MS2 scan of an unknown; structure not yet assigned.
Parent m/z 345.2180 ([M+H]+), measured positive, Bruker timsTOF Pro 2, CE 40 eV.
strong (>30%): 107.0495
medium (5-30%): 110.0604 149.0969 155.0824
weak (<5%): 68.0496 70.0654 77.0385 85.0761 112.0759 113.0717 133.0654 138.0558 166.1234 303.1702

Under [M+H]+, neutral M equals 345.2180 - 1.0073 = 344.2107 Da.
How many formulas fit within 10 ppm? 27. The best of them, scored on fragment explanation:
C20H28N2O3 +2.1 ppm, 99%
C14H29N6O2P +5.1 ppm, 100%
C13H25FN8O2 +6.6 ppm, 100%
Tie-break: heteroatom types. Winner C20H28N2O3 (+2.1 ppm, RDBE 8); runner-up C14H29N6O2P needs more element kinds.
Main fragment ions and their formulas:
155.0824 C7H11N2O2+, loss of C13H18O
149.0969 C10H13O+, loss of C10H16N2O2
138.0558 C7H8NO2+, loss of C13H21NO
113.0717 C5H9N2O+, loss of C15H20O2
110.0604 C6H8NO+, loss of C14H21NO2
107.0495 C7H7O+, loss of C13H22N2O2; hydroxybenzyl
68.0496 C4H6N+, loss of C16H23NO3
Compound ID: 2-(3,5-dimethyl-1,2-oxazol-4-yl)-N-{4-[4-(propan-2-yloxy)phenyl]butan-2-yl}acetamide; molecular formula C20H28N2O3; SMILES Cc1noc(C)c1CC(=O)NC(C)CCc1ccc(OC(C)C)cc1
